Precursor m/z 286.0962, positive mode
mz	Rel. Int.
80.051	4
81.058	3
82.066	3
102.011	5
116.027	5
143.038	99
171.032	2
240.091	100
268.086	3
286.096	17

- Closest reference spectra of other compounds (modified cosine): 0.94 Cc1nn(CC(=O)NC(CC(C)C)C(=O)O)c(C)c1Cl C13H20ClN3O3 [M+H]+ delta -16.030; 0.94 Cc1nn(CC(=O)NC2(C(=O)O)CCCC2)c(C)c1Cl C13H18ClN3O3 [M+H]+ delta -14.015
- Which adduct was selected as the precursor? [M+H]+
- Candidate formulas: C8H17F2N5S2 (-1.5 ppm), C12H16ClN3O3 (+3.2 ppm), C13H11N5O3 (+9.6 ppm); 29 CHNOPSFCl formulas within 10 ppm
- Molecular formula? C12H16ClN3O3
- Determine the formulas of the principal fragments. 240.091 C11H15ClN3O+, 143.038 C6H8ClN2+, 82.066 C5H8N+, 81.058 C5H7N+, 80.051 C5H6N+
- What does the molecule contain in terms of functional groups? carboxylic acid; amide; pyrazole; aryl chloride
- Proposed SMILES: Cc1nn(CC(=O)NC2(C(=O)O)CCC2)c(C)c1Cl
- Compound: 1-[2-(4-chloro-3,5-dimethyl-1H-pyrazol-1-yl)acetamido]cyclobutane-1-carboxylic acid
- Instrument: Bruker timsTOF Pro 2
- Energy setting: stepped 20/40/60 eV
- Collision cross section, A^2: 163.0
